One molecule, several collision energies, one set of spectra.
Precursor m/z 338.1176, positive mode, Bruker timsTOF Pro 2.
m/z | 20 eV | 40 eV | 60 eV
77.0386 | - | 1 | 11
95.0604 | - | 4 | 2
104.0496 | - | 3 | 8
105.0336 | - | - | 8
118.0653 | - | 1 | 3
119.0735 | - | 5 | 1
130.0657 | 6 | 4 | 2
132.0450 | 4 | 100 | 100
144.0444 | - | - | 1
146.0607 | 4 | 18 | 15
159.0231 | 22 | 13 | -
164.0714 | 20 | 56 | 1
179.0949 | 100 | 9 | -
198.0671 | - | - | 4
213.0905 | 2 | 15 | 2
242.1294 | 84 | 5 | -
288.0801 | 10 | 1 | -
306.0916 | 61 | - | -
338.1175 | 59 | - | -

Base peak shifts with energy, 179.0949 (C10H13NO2+) first, then 132.0450 (C8H6NO+) at the top of the ramp.
adduct	[M+H]+
fragments	306.0916 C14H16N3O3S+, 288.0801 C14H14N3O2S+, 179.0949 C10H13NO2+, 164.0714 C9H10NO2+, 146.0607 C9H8NO+, 132.0450 C8H6NO+, 77.0386 C6H5+
formula	C15H19N3O4S
smiles	CCN(c1ccccc1C(=O)OC)S(=O)(=O)c1cn(C)c(C)n1
name	methyl 2-(N-ethyl-1,2-dimethyl-1H-imidazole-4-sulfonamido)benzoate
